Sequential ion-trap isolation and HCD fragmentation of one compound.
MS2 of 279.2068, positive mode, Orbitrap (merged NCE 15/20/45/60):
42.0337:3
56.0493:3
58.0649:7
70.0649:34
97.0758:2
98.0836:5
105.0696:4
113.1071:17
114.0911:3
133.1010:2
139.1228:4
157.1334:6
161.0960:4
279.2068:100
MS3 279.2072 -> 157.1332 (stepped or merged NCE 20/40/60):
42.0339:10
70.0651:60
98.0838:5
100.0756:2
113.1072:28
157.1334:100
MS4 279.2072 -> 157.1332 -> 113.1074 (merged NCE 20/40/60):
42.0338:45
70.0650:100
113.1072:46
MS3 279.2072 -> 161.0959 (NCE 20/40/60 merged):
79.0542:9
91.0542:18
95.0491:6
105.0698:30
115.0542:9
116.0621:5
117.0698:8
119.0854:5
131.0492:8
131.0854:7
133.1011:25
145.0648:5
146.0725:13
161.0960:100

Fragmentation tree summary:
C16H27N2O2+ -(C8H10O)-> C8H17N2O+ -(C2H4O)-> C6H13N2+
C16H27N2O2+ -(C5H14N2O)-> C11H13O+
1. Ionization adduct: [M+H]+
2. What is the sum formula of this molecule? C16H26N2O2
3. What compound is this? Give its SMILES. Cc1cccc(OCC(O)CN2CCN(C)CC2)c1C
